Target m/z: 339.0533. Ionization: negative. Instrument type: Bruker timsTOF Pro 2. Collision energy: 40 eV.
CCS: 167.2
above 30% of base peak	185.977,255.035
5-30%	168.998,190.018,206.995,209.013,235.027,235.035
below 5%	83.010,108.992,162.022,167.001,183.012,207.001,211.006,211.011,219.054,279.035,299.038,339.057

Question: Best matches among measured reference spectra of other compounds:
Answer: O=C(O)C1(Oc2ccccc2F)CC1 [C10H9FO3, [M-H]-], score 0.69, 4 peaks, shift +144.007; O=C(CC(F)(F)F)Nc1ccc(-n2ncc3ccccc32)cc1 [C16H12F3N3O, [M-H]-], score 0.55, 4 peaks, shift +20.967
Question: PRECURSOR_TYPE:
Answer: [M-H]-
Question: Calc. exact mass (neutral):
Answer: 340.0602
Question: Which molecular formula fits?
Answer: C13H13ClF4N2O2
Question: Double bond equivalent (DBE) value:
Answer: 6
Question: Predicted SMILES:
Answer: O=C(CC(F)(F)F)Nc1ccc(Cl)c(F)c1N1CCOCC1
Question: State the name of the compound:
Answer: N-[4-chloro-3-fluoro-2-(morpholin-4-yl)phenyl]-3,3,3-trifluoropropanamide
